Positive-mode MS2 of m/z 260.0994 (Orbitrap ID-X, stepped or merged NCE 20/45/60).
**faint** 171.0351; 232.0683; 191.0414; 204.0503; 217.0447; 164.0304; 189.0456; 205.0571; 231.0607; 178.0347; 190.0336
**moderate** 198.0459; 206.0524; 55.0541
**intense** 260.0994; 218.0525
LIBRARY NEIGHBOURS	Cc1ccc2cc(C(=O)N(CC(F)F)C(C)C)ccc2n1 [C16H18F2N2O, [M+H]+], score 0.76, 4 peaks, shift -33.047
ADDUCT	[M+H]+
NEUTRAL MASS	259.0921
CANDIDATE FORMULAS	C14H11F2N3 (+0.1 ppm), C7H19FN3O2PS (+0.6 ppm), C9H17N5S2 (-1.6 ppm), C8H13N5O5 (+1.8 ppm), C11H12F3N3O (-4.3 ppm); 9 CHNOPSFCl formulas within 5 ppm
FORMULA	C14H11F2N3
FRAGMENTS	232.0683 C12H8F2N3+, 218.0525 C11H6F2N3+, 206.0524 C10H6F2N3+, 204.0503 C11H6F2N2+, 198.0459 C11H5FN3+, 191.0414 C10H5F2N2+, 171.0351 C10H4FN2+, 55.0541 C4H7+
SMILES	N#Cc1cnc2c(F)cc(F)cc2c1N1CCCC1
